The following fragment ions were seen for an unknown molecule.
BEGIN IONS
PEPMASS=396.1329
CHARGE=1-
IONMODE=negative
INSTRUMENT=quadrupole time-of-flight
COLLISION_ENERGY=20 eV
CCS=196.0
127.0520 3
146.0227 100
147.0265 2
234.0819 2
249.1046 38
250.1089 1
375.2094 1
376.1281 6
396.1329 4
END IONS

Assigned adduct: [M-H]-. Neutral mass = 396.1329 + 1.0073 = 397.1402 Da.
Of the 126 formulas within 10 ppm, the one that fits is C19H19F4N3O2 (-2.9 ppm, RDBE 10).
Peak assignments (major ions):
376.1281 C19H17F3N3O2-, loss of hydrogen fluoride (FH)
249.1046 C13H14FN2O2-, loss of C6H4F3N
146.0227 C6H3F3N-, loss of C13H15FN2O2
Suggested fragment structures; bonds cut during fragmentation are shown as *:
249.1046 *C(=O)CN(C)CC(=O)NCCc1ccc(F)cc1
146.0227 *Nc1ccc(F)c(F)c1F
Structure: O=C(CN(C)CC(=O)NCCc1ccc(F)cc1)Nc1ccc(F)c(F)c1F (C19H19F4N3O2).
